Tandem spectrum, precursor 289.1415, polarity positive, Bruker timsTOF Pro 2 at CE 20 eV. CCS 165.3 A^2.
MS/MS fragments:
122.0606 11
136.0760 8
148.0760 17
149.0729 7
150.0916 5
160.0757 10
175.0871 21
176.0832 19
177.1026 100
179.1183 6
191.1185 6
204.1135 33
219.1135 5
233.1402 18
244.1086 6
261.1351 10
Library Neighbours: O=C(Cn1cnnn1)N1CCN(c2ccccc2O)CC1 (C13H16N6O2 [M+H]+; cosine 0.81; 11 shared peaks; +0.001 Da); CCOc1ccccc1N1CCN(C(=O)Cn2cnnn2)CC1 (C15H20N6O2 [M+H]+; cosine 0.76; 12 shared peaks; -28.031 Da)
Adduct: [M+H]+
Formula: C13H16N6O2
Fragments: 177.1026 C10H13N2O+, 175.0871 C10H11N2O+, 160.0757 C10H10NO+, 148.0760 C9H10NO+, 122.0606 C7H8NO+
Groups: amide, phenol, aniline nitrogen, benzene ring, piperazine
Smiles: O=C(Cn1cnnn1)N1CCN(c2cccc(O)c2)CC1
Name: 1-[4-(3-hydroxyphenyl)piperazin-1-yl]-2-(1H-1,2,3,4-tetrazol-1-yl)ethan-1-one
